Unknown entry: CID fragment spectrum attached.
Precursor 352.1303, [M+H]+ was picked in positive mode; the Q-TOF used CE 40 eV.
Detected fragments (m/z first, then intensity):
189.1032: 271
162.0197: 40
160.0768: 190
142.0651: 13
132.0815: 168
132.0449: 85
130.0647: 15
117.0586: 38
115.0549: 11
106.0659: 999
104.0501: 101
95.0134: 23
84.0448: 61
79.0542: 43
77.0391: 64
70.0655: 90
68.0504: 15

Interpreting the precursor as [M+H]+ gives M = 352.1303 - 1.0073, i.e. 351.1230 Da.
Even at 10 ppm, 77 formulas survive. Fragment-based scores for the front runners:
C16H18FN3O5 -0.1 ppm, 99%
C14H20F3N3O2S +0.5 ppm, 99%
C12H17N9O2S +1.2 ppm, 99%
C19H17N3O4 +3.2 ppm, 99%
Fragment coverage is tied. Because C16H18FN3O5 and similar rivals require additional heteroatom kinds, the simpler C19H17N3O4 is chosen (+3.2 ppm; RDBE 13).
Diagnostic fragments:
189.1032 C11H13N2O+, loss of C8H5NO3
160.0768 C10H10NO+, loss of C9H8N2O3
132.0815 C9H10N+, loss of C10H8N2O4
106.0659 C7H8N+, loss of C12H10N2O4
104.0501 C7H6N+, loss of C12H12N2O4
Fragment-to-structure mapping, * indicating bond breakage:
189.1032 *N(C)C1CCN(c2ccccc2)C1=O
160.0768 *C1CCN(c2ccccc2)C1=O
106.0659 *CN(*)c1ccccc1
104.0501 *CN(*)c1ccccc1
Our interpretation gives 5-(furan-2-yl)-N-methyl-N-(2-oxo-1-phenylpyrrolidin-3-yl)-1,2-oxazole-3-carboxamide (C19H17N3O4): CN(C(=O)c1cc(-c2ccco2)on1)C1CCN(c2ccccc2)C1=O
